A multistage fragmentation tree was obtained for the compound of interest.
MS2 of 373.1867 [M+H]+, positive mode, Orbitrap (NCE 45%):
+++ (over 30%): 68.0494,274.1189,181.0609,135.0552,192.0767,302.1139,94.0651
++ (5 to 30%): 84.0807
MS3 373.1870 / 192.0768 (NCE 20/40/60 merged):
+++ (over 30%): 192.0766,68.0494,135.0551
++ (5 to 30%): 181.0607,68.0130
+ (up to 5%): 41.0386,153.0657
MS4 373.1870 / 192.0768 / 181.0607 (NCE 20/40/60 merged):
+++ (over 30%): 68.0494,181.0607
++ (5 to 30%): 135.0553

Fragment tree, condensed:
C19H25N4O4+, minus C10H15NO2 gives C9H10N3O2+
{"formula": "C19H24N4O4", "smiles": "O=C(c1cc(=O)[nH]c(C2CC2)n1)N1CC2COCC2(C(=O)N2CCCC2)C1"}
